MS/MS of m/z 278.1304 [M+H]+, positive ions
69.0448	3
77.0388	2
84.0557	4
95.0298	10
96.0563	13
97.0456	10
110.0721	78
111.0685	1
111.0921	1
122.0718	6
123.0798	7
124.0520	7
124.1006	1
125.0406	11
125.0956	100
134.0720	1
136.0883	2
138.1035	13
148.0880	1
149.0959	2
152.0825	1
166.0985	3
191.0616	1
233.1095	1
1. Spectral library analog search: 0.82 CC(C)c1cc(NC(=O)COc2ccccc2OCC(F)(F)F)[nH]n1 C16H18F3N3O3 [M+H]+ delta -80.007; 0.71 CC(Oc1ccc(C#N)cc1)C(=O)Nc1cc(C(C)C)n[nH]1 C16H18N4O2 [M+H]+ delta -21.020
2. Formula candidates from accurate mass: C6H18ClF2N7O (+0.7 ppm), C14H16FN3O2 (+1.7 ppm), C11H17F2N3O3 (-2.4 ppm); 17 CHNOPSFCl formulas within 10 ppm
3. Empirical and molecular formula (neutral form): C14H16FN3O2
4. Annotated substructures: amide; benzene ring; pyrazole; aryl fluoride
5. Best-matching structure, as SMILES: CC(C)c1cc(NC(=O)COc2ccc(F)cc2)[nH]n1
6. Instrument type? Bruker timsTOF Pro 2
7. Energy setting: 40 eV
8. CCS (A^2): 170.8
